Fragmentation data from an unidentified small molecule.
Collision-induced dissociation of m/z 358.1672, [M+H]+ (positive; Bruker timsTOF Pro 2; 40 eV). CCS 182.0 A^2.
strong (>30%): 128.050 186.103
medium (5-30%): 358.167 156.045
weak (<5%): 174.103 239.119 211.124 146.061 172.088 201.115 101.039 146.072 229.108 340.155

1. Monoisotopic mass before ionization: 357.1590
2. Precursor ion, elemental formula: C21H20N5O+
3. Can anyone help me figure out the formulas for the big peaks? 239.119 C15H15N2O+, 186.103 C11H12N3+, 174.103 C10H12N3+, 156.045 C10H6NO+, 128.050 C9H6N+
4. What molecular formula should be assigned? C21H19N5O
5. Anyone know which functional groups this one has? amide; benzene ring; pyridine; piperidine
6. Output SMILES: O=C(c1ccc2ccccc2n1)N1CCCC(c2nnc3ccccn23)C1
